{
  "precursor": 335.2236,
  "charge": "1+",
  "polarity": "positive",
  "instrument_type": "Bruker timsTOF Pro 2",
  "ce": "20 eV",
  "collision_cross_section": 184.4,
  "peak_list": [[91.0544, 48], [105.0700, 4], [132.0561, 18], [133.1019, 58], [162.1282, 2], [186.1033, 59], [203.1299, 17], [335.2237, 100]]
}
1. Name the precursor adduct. [M+H]+
2. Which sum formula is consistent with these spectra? C21H26N4
3. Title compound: 6-{4-[(3-phenylbutan-2-yl)amino]piperidin-1-yl}pyridine-3-carbonitrile
4. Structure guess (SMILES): CC(NC1CCN(c2ccc(C#N)cn2)CC1)C(C)c1ccccc1
